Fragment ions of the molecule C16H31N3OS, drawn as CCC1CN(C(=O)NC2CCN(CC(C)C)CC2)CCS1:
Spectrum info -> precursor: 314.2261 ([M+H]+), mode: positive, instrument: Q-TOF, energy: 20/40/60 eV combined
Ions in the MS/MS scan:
large (above 30% of base peak) at m/z 314.227 [C16H32N3OS+],183.150 [C10H19N2O+].
medium (5-30%) at m/z 140.144 [C9H18N+],84.081 [C5H10N+].
small (below 5%) at m/z 127.087 [C6H11N2O+],104.017 [C3H6NOS+],115.058 [C6H11S+],158.064 [C7H12NOS+],116.017 [C4H6NOS+],132.085 [C6H14NS+].
